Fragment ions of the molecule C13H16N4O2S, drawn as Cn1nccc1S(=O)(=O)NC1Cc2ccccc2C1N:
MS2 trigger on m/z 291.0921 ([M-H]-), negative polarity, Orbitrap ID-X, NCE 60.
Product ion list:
strong (>30%): 77.965 160.018 81.045
medium (5-30%): 54.034 96.056 81.033 145.007 63.962
